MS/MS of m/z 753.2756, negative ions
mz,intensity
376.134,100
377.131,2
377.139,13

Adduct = [2M-H]-
Neutral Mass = 377.1409
Formula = C18H23N3O4S
Fragments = 376.134 C18H22N3O4S-
Instrument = Bruker timsTOF Pro 2
Collision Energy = 40 eV
Ccs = 258.4
